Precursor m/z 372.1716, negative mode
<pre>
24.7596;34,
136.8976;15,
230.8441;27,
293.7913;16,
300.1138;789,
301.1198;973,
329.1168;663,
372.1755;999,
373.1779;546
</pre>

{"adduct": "[M-H]-", "candidate_formulas": "C23H23N3O2 (-0.4 ppm), C15H33ClNO5P (+1.0 ppm), C14H26F3N3O5 (-9.6 ppm); 65 CHNOPSFCl formulas within 10 ppm", "formula": "C23H23N3O2", "fragments": "329.1168 C20H15N3O2-, 300.1138 C19H14N3O-", "rdbe": "14", "groups": "amide, lactam, benzene ring, pyridine", "smiles": "C(CC)N1C(=O)CCc2cc(NC(=O)c3ccc4nc(C)ccc4c3)ccc21", "instrument": "Bruker timsTOF Pro 2", "collision_energy": "40 eV", "ccs": "214.1"}
